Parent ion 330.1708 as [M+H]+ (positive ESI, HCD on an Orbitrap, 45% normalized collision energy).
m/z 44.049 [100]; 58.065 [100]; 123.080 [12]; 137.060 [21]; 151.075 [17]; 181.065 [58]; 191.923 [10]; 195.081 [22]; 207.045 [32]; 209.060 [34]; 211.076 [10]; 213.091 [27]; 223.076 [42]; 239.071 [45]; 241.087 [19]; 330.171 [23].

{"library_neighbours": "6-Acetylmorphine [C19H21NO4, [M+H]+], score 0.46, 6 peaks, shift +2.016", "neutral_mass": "329.1627", "candidate_formulas": "C16H24FNO5 (-1.0 ppm), C12H20F5N5 (-1.1 ppm), C11H25ClFN5O3 (+1.6 ppm), C19H23NO4 (+2.5 ppm); 17 CHNOPSFCl formulas within 5 ppm", "formula": "C19H23NO4", "smiles": "COC1=CC2C3Cc4ccc(OC)c(O)c4C2(CCN3C)CC1=O", "name": "Sinomenine", "main_genus": "Sinomenium"}
